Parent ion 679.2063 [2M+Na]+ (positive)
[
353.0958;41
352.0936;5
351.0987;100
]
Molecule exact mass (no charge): 328.1091. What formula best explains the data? C17H17ClN4O. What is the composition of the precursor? C34H34Cl2N8NaO2+. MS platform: Bruker timsTOF Pro 2. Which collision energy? 40 eV. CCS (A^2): 246.6.
